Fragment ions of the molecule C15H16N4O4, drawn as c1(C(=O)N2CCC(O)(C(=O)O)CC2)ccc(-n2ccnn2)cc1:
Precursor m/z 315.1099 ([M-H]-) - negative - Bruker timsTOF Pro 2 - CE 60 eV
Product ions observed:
(69.033,5)
(92.049,3)
(97.029,3)
(98.060,9)
(115.042,100)
(116.050,90)
(118.065,2)
(131.037,3)
(135.055,3)
(141.003,2)
(141.045,46)
(144.044,7)
(144.065,3)
(159.056,28)
(160.053,2)
(171.058,20)
(199.087,3)
Collision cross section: 182.1
